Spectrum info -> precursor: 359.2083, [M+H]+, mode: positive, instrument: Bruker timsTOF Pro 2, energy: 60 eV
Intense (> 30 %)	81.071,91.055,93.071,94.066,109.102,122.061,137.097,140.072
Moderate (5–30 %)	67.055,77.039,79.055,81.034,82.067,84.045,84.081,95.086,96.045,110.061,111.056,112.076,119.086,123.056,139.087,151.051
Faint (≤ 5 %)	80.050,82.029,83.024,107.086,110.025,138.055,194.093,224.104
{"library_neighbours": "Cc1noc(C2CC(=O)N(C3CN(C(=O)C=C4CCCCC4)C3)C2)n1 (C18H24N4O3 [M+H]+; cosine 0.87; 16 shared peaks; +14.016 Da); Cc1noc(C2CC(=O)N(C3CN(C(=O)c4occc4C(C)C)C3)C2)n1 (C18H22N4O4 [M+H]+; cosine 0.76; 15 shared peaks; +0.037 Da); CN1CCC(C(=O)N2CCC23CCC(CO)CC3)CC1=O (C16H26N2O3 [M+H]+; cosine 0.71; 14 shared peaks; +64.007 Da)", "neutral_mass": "358.2005", "formula": "C19H26N4O3", "groups": "amide; lactam", "smiles": "Cc1noc(C2CC(=O)N(C3CN(C(=O)C=C4CCC(C)CC4)C3)C2)n1"}
